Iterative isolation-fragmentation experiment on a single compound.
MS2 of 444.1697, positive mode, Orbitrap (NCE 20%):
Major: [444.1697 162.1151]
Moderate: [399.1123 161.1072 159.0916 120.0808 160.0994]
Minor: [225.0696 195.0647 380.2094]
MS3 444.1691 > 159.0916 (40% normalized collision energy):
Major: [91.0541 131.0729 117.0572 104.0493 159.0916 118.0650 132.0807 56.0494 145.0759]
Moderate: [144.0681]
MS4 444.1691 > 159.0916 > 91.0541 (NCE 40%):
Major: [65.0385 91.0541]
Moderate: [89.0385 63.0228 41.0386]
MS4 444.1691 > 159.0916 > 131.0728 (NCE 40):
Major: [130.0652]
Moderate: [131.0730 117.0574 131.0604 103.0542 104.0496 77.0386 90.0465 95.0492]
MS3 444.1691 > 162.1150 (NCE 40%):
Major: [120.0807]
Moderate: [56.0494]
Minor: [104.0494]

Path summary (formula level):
C21H26N5O4S+ -(C11H15N3O4S)-> C10H11N2+ -(C3H4N2)-> C7H7+
C21H26N5O4S+ -(C11H15N3O4S)-> C10H11N2+ -(CH2N)-> C9H9N+
C21H26N5O4S+ -(C11H12N3O4S)-> C10H14N2+
ADDUCT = [M+H]+
FORMULA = C21H25N5O4S
NAME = N,N-DIMETHYL-5-{5-METHYL-4-[(4-PHENYLPIPERAZIN-1-YL)SULFONYL]FURAN-2-YL}-1H-PYRAZOLE-4-CARBOXAMIDE
SMILES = Cc1oc(-c2[nH]ncc2C(=O)N(C)C)cc1S(=O)(=O)N1CCN(c2ccccc2)CC1
